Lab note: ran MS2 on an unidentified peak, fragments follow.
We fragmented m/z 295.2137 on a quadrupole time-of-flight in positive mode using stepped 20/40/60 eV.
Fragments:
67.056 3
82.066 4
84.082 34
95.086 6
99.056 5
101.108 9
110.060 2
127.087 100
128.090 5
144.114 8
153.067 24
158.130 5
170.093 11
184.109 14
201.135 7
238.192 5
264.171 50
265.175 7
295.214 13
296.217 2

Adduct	[M+H]+
Formula	C15H26N4O2
Smiles	CNC(=O)NC1CCN(C(=O)NCC2=CCCCC2)CC1
